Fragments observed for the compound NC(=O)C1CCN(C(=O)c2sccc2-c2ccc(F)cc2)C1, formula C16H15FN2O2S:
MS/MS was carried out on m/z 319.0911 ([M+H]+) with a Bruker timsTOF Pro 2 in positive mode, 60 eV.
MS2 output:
strong (>30%): 133.0454
medium (5-30%): 177.0176 205.0123
weak (<5%): 157.0114 176.0104
